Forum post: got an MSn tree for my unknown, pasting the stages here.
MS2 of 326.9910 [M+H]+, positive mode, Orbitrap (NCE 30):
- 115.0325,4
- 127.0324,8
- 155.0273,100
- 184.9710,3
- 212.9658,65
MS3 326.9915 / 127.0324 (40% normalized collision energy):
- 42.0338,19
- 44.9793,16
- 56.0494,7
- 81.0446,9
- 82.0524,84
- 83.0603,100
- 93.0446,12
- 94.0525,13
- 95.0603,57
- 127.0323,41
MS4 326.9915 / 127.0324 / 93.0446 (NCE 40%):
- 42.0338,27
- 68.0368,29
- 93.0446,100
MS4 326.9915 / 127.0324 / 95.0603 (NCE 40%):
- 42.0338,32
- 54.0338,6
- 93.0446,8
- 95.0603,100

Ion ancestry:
C11H12BrN4OS+, minus C6H5BrN2O gives C5H7N2S+, minus H2S gives C5H5N2+
C11H12BrN4OS+, minus C6H5BrN2O gives C5H7N2S+, minus S gives C5H7N2+
1. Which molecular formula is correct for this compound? C11H11BrN4OS
2. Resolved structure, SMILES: Cn1ccnc1SCC(=O)Nc1ccc(Br)cn1
